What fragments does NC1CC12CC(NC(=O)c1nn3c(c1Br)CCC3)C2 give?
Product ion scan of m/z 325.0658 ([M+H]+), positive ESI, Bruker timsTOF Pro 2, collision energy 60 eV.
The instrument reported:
<peaks>
77.0397/0.15 <C6H5+>
78.0108/0.06
78.0469/0.21 <C6H6+>
80.0503/0.03 <C5H6N+>
81.0576/0.04 <C5H7N+>
96.0820/0.07 <C6H10N+>
105.0341/0.16 <C7H5O+>
105.0462/0.05 <C6H5N2+>
130.9128/0.05
156.9293/0.19
212.9664/1.00 <C7H6BrN2O+>
</peaks>
CCS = 168.2
